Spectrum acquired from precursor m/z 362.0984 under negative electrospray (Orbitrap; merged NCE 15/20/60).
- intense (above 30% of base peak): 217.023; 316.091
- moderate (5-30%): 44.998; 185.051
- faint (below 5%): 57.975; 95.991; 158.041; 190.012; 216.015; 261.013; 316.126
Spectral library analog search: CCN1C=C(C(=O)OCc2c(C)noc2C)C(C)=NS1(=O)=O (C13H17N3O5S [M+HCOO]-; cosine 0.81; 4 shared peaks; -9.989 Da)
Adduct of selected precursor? [M+HCOO]-
Elemental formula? C16H16FN3OS
Major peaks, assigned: 316.091 C16H15FN3OS-
Which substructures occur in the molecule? amide, benzene ring, imidazole, thiazole, aryl fluoride
Inferred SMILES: CC(C)(C)NC(=O)c1csc2nc(-c3ccc(F)cc3)cn12
